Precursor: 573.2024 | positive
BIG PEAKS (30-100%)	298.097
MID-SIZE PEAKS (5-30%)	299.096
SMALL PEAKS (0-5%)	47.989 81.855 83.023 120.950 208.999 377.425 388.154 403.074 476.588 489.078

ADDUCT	[2M+Na]+
NEUTRAL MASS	275.1070
FORMULA	C14H14FN3O2
PRECURSOR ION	C28H28F2N6NaO4+
SMILES	c1(-c2nnc3n2CCC(C(=O)OC)C3)ccccc1F
INSTRUMENT	Bruker timsTOF Pro 2
COLLISION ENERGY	60 eV
CCS	245.7
